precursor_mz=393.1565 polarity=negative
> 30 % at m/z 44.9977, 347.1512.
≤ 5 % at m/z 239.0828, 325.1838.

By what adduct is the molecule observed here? [M+HCOO]-. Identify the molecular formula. C20H20N4O2. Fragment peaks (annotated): 347.1512 C20H19N4O2-. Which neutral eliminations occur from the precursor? CH2O2 (formic acid from the adduct) to 347.1512. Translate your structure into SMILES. O=C(NC1CC(Cn2cccn2)C1)c1ccc(Oc2cccnc2)cc1. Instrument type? Orbitrap ID-X. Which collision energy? NCE 20.
